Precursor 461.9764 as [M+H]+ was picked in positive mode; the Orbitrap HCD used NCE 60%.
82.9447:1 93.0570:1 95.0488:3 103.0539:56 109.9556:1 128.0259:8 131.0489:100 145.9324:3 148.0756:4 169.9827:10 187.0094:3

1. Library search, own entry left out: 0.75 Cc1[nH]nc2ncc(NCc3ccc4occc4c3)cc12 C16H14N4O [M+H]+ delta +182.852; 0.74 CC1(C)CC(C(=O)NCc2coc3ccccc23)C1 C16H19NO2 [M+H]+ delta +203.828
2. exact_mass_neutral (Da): 460.9690
3. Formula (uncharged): C18H15Cl4N3OS
4. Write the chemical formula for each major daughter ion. 169.9827 C7H5ClNS+; 148.0756 C9H10NO+; 131.0489 C9H7O+; 128.0259 C6H7ClN+; 103.0539 C8H7+
5. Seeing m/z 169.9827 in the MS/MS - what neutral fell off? C11H11Cl3N2O
6. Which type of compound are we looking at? Cinnamic acid amides
7. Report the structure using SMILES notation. O=C(C=Cc1ccccc1)NC(NC(=S)Nc1ccc(Cl)cc1)C(Cl)(Cl)Cl
